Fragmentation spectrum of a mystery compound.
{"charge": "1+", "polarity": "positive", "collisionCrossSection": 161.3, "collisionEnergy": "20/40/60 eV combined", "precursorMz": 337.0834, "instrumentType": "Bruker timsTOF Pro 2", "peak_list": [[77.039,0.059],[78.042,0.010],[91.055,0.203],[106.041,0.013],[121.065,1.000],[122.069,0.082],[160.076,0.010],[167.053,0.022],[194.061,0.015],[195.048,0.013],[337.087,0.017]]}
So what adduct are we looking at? [M+H]+
What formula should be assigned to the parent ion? C13H16F3N2O3S+
Give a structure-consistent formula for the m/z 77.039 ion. C6H5+
Fragment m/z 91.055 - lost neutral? C6H9F3N2O3S
Which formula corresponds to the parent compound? C13H15F3N2O3S
Structure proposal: c1ccc(OC)cc1CSCC(=O)NC(=O)NCC(F)(F)F
